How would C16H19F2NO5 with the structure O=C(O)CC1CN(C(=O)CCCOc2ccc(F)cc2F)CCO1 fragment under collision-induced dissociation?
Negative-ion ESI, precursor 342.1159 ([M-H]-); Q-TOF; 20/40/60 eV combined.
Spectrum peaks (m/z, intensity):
129.016 100 C6H3F2O-
342.116 36 C16H18F2NO5-
144.066 7 C6H10NO3-
89.003 6 C6HO-
109.009 6
